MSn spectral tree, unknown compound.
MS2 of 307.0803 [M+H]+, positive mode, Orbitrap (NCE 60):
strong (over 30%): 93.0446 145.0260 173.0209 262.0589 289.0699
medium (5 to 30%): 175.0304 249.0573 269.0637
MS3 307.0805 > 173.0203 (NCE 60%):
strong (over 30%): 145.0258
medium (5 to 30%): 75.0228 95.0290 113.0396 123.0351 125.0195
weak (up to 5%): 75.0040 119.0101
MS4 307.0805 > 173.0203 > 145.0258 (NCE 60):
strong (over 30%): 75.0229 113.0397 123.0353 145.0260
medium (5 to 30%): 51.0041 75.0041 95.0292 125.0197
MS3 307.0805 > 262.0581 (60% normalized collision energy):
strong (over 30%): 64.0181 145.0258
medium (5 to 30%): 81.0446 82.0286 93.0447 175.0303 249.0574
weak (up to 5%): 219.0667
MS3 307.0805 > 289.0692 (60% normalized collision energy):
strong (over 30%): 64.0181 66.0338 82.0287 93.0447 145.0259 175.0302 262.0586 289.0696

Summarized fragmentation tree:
C14H10F3N4O+ -(C6H6N4)-> C8H4F3O+ -(CO)-> C7H4F3+
C14H10F3N4O+ -(CH3NO)-> C13H7F3N3+
C14H10F3N4O+ -(H2O)-> C14H8F3N4+
Which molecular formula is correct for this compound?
C14H9F3N4O
Which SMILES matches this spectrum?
O=C(Nc1cccn2cnnc12)c1cccc(C(F)(F)F)c1
Which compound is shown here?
N-{[1,2,4]TRIAZOLO[4,3-A]PYRIDIN-8-YL}-3-(TRIFLUOROMETHYL)BENZAMIDE
